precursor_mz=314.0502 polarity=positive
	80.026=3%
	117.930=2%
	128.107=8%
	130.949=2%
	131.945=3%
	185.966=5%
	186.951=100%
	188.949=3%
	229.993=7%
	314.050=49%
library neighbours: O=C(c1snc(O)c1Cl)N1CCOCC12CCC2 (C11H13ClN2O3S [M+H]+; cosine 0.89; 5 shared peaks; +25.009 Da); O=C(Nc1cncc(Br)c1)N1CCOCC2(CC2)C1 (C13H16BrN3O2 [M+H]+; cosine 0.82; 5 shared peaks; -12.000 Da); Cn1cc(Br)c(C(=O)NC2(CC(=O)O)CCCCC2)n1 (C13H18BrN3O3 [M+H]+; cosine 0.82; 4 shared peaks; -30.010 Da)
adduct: [M+H]+
neutral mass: 313.0426
formula: C12H16BrN3O2
groups: amide; morpholine; pyrazole; aryl bromide
smiles: Cc1n[nH]c(C(=O)N2CCOC3CCCC32)c1Br
instrument: Bruker timsTOF Pro 2
collision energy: stepped 20/40/60 eV
ccs: 157.9
